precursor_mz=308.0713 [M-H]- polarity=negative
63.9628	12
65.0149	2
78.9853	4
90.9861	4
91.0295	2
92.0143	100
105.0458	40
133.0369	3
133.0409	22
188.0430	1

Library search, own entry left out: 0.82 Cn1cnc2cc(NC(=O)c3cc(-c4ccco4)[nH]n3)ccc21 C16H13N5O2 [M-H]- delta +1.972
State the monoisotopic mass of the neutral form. 309.0783
What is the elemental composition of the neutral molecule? C13H15N3O4S
Assigned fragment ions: 133.0409 C7H5N2O-; 105.0458 C6H5N2-; 90.9861 C2H3O2S-; 78.9853 CH3O2S-; 63.9628 O2S-
For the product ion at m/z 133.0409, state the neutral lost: C6H9NO3S
Annotated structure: C(NC(=O)c1cc(-c2ccco2)[nH]n1)C1CCS(=O)(=O)C1
Which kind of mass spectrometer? Bruker timsTOF Pro 2
CE: 60 eV
Collision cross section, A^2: 176.2
